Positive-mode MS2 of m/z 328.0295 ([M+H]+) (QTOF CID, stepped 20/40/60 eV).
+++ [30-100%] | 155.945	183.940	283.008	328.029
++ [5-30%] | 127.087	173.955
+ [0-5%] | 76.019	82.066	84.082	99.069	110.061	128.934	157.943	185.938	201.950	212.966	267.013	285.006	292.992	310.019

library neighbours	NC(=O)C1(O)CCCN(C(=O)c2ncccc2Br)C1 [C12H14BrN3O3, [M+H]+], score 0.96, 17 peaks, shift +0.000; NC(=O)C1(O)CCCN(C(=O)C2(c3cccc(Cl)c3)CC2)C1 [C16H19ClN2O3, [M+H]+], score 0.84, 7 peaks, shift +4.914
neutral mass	327.0219
formula	C12H14BrN3O3
neutral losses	CH3NO (formamide (or NH3 + CO)) to 283.008
smiles	c1nc(C(=O)N2CCCC(O)(C(N)=O)C2)ccc1Br
